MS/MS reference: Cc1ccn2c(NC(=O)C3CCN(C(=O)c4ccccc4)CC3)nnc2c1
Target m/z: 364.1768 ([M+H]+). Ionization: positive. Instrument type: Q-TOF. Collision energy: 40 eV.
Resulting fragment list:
STRONG [above 30% of base peak] at m/z 105.0340 [C7H5O+]; 149.0826 [C7H9N4+].
MEDIUM [5-30%] at m/z 77.0388 [C6H5+]; 188.1078 [C12H14NO+]; 253.1089.
WEAK [below 5%] at m/z 108.0686 [C6H8N2+].
Collision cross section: 182.4
